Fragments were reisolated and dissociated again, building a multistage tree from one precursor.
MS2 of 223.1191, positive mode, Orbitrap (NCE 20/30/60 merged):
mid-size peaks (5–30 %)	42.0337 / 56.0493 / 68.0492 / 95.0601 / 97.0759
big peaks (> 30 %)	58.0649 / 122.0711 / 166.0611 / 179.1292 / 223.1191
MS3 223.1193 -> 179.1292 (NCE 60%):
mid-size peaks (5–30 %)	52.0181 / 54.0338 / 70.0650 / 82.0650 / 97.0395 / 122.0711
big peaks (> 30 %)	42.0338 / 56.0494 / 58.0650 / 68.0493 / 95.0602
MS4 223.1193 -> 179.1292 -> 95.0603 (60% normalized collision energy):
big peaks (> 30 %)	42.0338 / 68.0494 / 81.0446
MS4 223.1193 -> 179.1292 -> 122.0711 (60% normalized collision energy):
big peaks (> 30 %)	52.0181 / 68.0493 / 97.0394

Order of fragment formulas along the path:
C10H15N4O2+ -(CO2)-> C9H15N4+ -(C3H7N)-> C6H8N3+
{"adduct": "[M+H]+", "formula": "C10H14N4O2", "smiles": "CN1CCN(c2cnc(C(=O)O)cn2)CC1"}
